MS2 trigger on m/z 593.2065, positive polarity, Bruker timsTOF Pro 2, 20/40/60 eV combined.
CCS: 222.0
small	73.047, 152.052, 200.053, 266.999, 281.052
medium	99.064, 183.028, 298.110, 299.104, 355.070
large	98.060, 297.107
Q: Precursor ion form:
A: [2M+H]+
Q: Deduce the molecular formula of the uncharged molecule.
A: C14H17FN2O2S
Q: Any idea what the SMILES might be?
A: CSCc1cc(C(=O)NC2CC(=O)N(C)C2)ccc1F
